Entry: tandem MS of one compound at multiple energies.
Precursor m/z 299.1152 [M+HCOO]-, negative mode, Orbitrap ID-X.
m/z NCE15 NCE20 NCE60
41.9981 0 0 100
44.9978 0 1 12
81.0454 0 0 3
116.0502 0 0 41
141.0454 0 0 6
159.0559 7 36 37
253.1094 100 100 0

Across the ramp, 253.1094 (C14H13N4O-) is the base peak at the low end and 41.9981 (CNO-) at the high end.
1. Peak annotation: 253.1094 C14H13N4O-; 159.0559 C9H7N2O-; 116.0502 C8H6N-; 41.9981 CNO-
2. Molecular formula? C14H14N4O
3. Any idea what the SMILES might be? [nH]1nc(CNC(=O)c2cc3ccccc3[nH]2)cc1C
